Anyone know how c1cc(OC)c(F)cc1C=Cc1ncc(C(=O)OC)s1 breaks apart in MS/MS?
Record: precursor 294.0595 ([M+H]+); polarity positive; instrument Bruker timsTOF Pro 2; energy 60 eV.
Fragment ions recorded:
134.041 (68), 152.010 (20), 162.036 (23), 190.013 (35, C10H5FNS+), 191.021 (33, C10H6FNS+), 232.043 (19, C12H10NO2S+), 249.025 (19, C12H8FNO2S+), 250.034 (100, C12H9FNO2S+)
Collision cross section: 167.6
